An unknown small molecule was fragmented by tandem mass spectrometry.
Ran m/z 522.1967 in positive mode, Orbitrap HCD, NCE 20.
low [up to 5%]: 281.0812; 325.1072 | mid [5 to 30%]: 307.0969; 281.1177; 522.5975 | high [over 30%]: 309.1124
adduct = [M+NH4]+
formula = C25H28O11
smiles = COc1cc(C(O)CCOC2OC(CO)C(O)C(O)C2O)cc2cc(-c3ccc4c(c3)OCO4)oc12
